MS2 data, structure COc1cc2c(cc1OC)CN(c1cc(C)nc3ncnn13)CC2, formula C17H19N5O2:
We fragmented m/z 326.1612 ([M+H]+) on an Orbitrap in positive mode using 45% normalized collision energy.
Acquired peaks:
ions <- data.frame(m_z = c(109.050, 146.072, 149.069, 150.077, 162.077, 165.091, 177.091, 228.102, 296.115, 310.130, 326.162),
  intensity = c(31, 69, 30, 28, 999, 27, 92, 53, 49, 50, 240),
  assignment = c(NA, NA, "C6H7N5+", "C6H8N5+", "C7H8N5+", "C10H13O2+", "C11H13O2+", NA, "C15H14N5O2+", "C16H16N5O2+", "C17H20N5O2+"))
